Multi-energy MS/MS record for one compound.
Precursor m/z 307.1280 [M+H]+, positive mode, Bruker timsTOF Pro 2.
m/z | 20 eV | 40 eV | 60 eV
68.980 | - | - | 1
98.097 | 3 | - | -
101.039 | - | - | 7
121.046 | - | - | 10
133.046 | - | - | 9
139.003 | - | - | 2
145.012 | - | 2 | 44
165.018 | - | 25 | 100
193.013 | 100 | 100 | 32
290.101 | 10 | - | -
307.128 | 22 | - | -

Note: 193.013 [C10H6FOS+] is the top peak at low CE, replaced by 165.018 [C9H6FS+] once the energy is high.
FRAGMENTS: 193.013 C10H6FOS+; 165.018 C9H6FS+
FORMULA: C16H19FN2OS
SMILES: O=C(c1sc2cccc(F)c2c1C)N1CCC(N)CC1C
